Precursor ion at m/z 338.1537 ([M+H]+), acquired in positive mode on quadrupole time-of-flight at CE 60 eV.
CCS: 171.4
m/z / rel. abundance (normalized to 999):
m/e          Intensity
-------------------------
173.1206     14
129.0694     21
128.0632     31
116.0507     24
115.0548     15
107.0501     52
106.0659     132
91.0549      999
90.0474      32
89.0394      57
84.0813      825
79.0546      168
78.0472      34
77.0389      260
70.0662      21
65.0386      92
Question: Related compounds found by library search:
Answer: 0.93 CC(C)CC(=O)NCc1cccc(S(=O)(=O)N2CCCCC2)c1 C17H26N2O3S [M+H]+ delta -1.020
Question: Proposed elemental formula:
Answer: C16H23N3O3S
Question: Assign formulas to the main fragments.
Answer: 106.0659 C7H8N+; 91.0549 C7H7+; 84.0813 C5H10N+; 79.0546 C6H7+; 77.0389 C6H5+
Question: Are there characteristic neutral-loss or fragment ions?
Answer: 91.0549 = benzyl/tropylium, 84.0813 = tetrahydropyridinium (piperidine type), 77.0389 = phenyl
Question: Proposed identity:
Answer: 1-{[3-(piperidine-1-sulfonyl)phenyl]methyl}-3-(prop-2-en-1-yl)urea
Question: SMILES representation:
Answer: C=CCNC(=O)NCc1cccc(S(=O)(=O)N2CCCCC2)c1
